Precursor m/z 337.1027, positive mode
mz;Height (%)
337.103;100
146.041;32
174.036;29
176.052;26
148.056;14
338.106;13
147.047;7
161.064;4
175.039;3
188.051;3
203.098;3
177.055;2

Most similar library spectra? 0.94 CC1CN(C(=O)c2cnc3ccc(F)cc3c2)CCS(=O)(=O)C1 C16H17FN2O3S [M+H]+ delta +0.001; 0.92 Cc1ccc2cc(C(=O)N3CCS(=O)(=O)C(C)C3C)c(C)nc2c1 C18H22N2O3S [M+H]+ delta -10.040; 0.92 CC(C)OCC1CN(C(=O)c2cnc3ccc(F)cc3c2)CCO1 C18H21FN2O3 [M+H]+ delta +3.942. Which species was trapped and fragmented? [M+H]+. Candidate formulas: C16H17FN2O3S (+3.1 ppm), C9H22Cl2N4O5 (-3.9 ppm), C17H10F2N6 (+5.7 ppm), C14H17ClN6S (+9.0 ppm); 94 CHNOPSFCl formulas within 10 ppm. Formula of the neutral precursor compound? C16H17FN2O3S. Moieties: amide, sulfone, benzene ring, pyridine, aryl fluoride. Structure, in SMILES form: CC1CCN(C(=O)c2cnc3ccc(F)cc3c2)CCS1(=O)=O. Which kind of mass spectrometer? Bruker timsTOF Pro 2. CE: 20/40/60 eV combined. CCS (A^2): 176.4.
